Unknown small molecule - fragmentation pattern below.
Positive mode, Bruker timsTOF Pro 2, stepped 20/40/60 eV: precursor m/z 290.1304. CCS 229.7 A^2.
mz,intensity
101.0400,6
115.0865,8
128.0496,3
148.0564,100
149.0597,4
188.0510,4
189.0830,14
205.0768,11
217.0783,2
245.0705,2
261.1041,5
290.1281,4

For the [M+H]+ case the neutral comes to 290.1304 - 1.0073 = 289.1231 Da.
Taking C15H16FN3O2 from the 25 candidates at 10 ppm (+1.6 ppm error, RDBE 9).
Observed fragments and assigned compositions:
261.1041 C14H14FN2O2+, loss of CH3N
205.0768 C11H10FN2O+, loss of C4H7NO
189.0830 C11H10FN2+, loss of C4H7NO2
148.0564 C9H7FN+, loss of C6H10N2O2
115.0865 C5H11N2O+, loss of C10H6FNO
Annotation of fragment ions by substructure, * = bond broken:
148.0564 *Cc1c[nH]c2ccc(F)cc12
115.0865 *N1CC(=O)N(CC)C1
Annotation: CCN1CN(C(=O)Cc2c[nH]c3ccc(F)cc23)CC1=O, C15H16FN3O2
